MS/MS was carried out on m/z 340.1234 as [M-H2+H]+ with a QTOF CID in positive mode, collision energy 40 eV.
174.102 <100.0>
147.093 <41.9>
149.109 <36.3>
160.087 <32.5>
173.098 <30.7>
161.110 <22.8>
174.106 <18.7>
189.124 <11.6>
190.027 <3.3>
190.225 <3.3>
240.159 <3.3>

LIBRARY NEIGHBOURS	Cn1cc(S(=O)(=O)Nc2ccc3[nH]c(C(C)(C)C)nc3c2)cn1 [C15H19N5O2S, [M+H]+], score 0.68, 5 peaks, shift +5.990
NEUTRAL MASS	341.1310
FORMULA	C17H19N5OS
SMILES	Cn1c(C2CC2)nc2c1CCN(Cc1nc(-c3cccs3)no1)C2
